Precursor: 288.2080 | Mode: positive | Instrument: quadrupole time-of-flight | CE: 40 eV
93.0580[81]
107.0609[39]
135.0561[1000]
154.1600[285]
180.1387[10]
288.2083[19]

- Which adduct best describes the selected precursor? [M+H]+
- Formulas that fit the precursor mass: C16H30ClNO (-3.0 ppm), C17H25N3O (+3.3 ppm), C7H23F2N9O (+4.7 ppm), C10H22FN9 (+8.7 ppm); 8 CHNOPSFCl formulas within 10 ppm
- Top-ranked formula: C17H25N3O
- Identify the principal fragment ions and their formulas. 154.1600 C10H20N+; 135.0561 C7H7N2O+; 107.0609 C6H7N2+; 93.0580 C6H7N+
- Index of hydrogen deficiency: 7
- Which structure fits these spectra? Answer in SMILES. O=C(NCc1ccncc1)N1CCC2(CCCCC2)CC1
